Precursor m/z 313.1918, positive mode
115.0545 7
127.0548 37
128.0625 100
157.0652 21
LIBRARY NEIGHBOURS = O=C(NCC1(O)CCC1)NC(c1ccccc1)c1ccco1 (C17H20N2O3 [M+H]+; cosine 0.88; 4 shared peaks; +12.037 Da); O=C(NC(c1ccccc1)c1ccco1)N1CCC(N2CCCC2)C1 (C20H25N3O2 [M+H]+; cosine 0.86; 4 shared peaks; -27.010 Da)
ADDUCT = [M+H]+
FORMULA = C19H24N2O2
FRAGMENTS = 157.0652 C11H9O+; 128.0625 C10H8+; 127.0548 C10H7+
SMILES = C(C(=O)NC(c1ccccc1)c1ccco1)N1CCC(C)CC1
NAME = N-[(furan-2-yl)(phenyl)methyl]-2-(4-methylpiperidin-1-yl)acetamide
INSTRUMENT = Bruker timsTOF Pro 2
COLLISION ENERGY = 60 eV
CCS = 182.3
